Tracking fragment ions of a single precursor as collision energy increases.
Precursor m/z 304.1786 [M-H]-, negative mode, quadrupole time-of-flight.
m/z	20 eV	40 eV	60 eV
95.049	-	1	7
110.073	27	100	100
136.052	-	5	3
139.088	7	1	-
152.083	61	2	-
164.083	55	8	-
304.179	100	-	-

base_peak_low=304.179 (C15H22N5O2-); base_peak_high=110.073 (C5H8N3-)
Which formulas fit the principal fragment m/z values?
164.083 C8H10N3O-, 152.083 C7H10N3O-, 110.073 C5H8N3-
Which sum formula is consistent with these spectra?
C15H23N5O2
Report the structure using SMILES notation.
c1(CC)cc(NC(=O)CCCc2nc(C(C)(C)C)no2)[nH]n1
